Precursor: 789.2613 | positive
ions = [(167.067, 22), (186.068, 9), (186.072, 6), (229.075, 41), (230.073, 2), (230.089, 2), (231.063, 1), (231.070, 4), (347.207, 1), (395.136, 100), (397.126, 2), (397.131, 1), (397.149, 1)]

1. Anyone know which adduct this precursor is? [2M+H]+
2. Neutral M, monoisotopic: 394.1275
3. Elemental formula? C18H20F2N4O2S
4. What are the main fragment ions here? 231.070 C11H11N4S+; 167.067 C10H9F2+
5. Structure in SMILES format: n1nc(C2CCOCC2)sc1NC(=O)NC1(c2ccc(F)cc2F)CCC1
6. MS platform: Bruker timsTOF Pro 2
7. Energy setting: 40 eV
8. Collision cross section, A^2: 284.3
